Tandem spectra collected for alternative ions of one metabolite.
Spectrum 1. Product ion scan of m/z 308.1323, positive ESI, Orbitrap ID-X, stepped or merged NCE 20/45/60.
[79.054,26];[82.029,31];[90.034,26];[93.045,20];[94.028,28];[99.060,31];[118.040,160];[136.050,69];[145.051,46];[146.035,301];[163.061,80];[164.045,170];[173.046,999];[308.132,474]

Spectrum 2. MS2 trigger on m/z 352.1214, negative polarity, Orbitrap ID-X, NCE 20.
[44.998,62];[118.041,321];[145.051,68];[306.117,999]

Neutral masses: 307.1250 from 308.1323 as [M+H]+, 307.1232 from 352.1214 as [M+HCOO]-.
FORMULA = C14H15F2N5O
FRAGMENTS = from the [M+HCOO]- precursor, 306.117 C14H14F2N5O-; 145.051 C7H5N4-
SMILES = O=C(NC1CCC(F)(F)CC1)c1cccnc1-n1cncn1
